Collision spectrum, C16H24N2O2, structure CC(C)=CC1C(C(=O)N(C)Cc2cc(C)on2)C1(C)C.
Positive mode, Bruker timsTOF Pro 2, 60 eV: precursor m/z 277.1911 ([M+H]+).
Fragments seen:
65.039;59
67.055;199
77.039;370
79.054;852
81.070;1000
91.055;276
93.070;288
94.042;50
95.086;187
96.045;62
105.070;123
107.085;48
108.093;48
109.065;57
121.065;47
123.118;51
